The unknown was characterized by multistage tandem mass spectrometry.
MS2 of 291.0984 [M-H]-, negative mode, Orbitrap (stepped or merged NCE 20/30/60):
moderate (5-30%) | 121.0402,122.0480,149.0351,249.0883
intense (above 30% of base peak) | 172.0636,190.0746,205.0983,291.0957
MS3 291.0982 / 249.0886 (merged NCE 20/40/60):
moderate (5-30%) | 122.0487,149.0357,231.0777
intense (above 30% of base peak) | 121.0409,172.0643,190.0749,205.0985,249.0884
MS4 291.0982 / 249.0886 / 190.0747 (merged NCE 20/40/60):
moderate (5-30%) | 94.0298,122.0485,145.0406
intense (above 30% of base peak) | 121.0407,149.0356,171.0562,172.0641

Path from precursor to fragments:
C14H15N2O5-, minus C2H2O gives C12H13N2O4-, minus C2H3O2 gives C10H10N2O2-
1. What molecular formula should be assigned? C14H16N2O5
2. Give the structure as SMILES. COc1ccc(NC(C)=O)c(NC(=O)C2CC2C(=O)O)c1
